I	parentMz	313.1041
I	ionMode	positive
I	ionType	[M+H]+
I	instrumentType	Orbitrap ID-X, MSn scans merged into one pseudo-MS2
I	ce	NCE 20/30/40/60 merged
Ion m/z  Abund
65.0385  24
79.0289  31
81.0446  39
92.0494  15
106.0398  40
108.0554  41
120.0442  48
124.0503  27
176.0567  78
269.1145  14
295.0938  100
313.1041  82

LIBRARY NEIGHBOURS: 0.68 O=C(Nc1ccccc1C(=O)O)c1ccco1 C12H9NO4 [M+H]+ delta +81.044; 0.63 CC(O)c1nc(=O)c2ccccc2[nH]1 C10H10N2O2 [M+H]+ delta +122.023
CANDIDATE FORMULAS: C14H12N6O3 (-0.8 ppm), C13H20Cl2F2N2 (-1.1 ppm), C11H16ClF3N4O (+1.1 ppm); 29 CHNOPSFCl formulas within 5 ppm
FORMULA: C14H12N6O3
FRAGMENTS: 295.0938 C14H11N6O2+; 269.1145 C13H13N6O+; 176.0567 C7H6N5O+; 120.0442 C7H6NO+; 92.0494 C6H6N+
SMILES: Nc1nc(=O)c2nc(CNc3ccc(C(=O)O)cc3)cnc2[nH]1
NAME: 4-[(2-amino-4-hydroxypteridin-6-yl)methylamino]benzoic acid
